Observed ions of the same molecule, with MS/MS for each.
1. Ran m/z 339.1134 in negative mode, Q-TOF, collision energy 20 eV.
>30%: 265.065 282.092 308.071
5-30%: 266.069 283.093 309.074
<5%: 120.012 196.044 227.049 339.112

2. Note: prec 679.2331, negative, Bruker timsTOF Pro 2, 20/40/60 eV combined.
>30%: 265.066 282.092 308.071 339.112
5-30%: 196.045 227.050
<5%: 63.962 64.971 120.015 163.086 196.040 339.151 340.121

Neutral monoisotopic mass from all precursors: 340.1207 from 339.1134 as [M-H]-; 340.1202 from 679.2331 as [2M-H]-.
Q: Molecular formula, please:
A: C14H20N4O4S
Q: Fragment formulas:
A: from the [2M-H]- precursor, 308.071 C13H14N3O4S-, 282.092 C12H16N3O3S-, 265.066 C12H13N2O3S-
Q: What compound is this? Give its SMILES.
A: C=CCNS(=O)(=O)c1cccc(C(=O)NCCNC(=O)NC)c1
